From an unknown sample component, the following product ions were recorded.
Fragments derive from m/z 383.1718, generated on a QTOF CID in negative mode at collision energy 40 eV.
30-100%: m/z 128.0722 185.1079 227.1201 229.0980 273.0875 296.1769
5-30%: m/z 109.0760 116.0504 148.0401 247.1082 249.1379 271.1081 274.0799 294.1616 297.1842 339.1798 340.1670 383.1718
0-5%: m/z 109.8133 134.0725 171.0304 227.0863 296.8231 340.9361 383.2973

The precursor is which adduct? [M-H]-. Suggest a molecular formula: C20H24N4O4. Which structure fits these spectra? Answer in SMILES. CCCc1cc(C(=O)Nc2ccc(C(=O)N3CCC(C(=O)O)CC3)cc2)[nH]n1.
